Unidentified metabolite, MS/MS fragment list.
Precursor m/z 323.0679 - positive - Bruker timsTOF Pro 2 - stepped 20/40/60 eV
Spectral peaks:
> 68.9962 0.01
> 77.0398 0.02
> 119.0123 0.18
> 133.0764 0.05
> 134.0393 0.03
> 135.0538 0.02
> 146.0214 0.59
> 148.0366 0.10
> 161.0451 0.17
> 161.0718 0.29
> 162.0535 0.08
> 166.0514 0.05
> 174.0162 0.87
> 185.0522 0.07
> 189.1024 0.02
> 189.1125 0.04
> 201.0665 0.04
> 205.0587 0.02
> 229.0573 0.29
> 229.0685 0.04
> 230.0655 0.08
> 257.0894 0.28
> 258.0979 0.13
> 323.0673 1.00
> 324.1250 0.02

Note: [M+H]+ assumed; M = 323.0679 - 1.0073 = 322.0606 Da.
Considering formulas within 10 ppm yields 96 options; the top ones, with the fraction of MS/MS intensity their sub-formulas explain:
C14H17ClF2O2S +0.1 ppm, 94%
C13H17F2O3PS +0.7 ppm, 95%
C12H13F3N2O3S +2.3 ppm, 98%
C9H15ClN6O3S -2.7 ppm, 93%
C10H10N8O3S +3.0 ppm, 98%
Fragment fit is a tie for C12H13F3N2O3S and C10H10N8O3S. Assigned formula C12H13F3N2O3S (+2.3 ppm, RDBE 6).
Product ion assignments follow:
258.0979 C12H13F3N2O+, loss of HO2S
257.0894 C12H12F3N2O+, loss of H2O2S
229.0573 C10H8F3N2O+, loss of C2H6O2S
174.0162 C7H3F3NO+, loss of C5H11NO2S
146.0214 C6H3F3N+, loss of C6H11NO3S
Candidate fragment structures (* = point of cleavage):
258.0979 *CCC(C*)N(C)C(=O)c1ccncc1C(F)(F)F
257.0894 *CCC(C*)N(C)C(=O)c1ccncc1C(F)(F)F
174.0162 *C(=O)c1ccncc1C(F)(F)F
146.0214 *c1ccncc1C(F)(F)F
Formula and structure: C12H13F3N2O3S; CN(C(=O)c1ccncc1C(F)(F)F)C1CCS(=O)(=O)C1
